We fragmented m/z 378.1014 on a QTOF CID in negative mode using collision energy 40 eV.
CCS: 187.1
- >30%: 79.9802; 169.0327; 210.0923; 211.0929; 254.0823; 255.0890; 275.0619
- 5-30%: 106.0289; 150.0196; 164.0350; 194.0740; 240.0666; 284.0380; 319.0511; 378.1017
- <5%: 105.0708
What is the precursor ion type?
[M-H]-
Elemental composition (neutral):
C18H21NO6S
Structure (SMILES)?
Cc1ccc(S(=O)(=O)Nc2ccc(C(=O)O)cc2OCCCO)c(C)c1
